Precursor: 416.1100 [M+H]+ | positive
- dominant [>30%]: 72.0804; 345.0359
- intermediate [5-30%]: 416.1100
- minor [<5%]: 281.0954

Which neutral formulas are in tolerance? C20H21N3O3S2 (+0.7 ppm), C10H25ClF2N5O4PS (+1.4 ppm), C22H20Cl2FN3 (+2.1 ppm); 104 CHNOPSFCl formulas within 5 ppm. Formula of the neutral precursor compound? C20H21N3O3S2. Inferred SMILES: COC(=O)c1c(NC(=O)c2nc3ccccc3s2)sc2c1CCN(C(C)C)C2. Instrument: Orbitrap ID-X. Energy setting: NCE 20.
